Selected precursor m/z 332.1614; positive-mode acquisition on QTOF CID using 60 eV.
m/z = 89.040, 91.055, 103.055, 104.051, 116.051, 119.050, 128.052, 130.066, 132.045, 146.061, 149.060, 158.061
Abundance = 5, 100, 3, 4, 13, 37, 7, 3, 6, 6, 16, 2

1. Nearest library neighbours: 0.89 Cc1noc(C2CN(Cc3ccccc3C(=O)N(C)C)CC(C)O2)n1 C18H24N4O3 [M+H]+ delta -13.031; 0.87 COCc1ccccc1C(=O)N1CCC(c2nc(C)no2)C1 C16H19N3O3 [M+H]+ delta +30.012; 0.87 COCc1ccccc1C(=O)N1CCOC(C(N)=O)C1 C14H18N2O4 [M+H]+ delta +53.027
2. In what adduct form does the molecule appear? [M+H]+
3. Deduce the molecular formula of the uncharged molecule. C17H21N3O4
4. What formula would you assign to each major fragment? 149.060 C9H9O2+; 146.061 C9H8NO+; 132.045 C8H6NO+; 128.052 C9H6N+; 119.050 C8H7O+; 116.051 C8H6N+; 91.055 C7H7+; 89.040 C7H5+
5. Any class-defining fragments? 91.055 = benzyl/tropylium
6. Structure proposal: COCc1ccccc1C(=O)N1CC(C)OC(c2nnc(C)o2)C1
